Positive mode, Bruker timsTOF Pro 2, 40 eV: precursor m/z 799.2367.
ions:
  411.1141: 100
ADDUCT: [2M+Na]+
FORMULA: C20H18F2N2O4
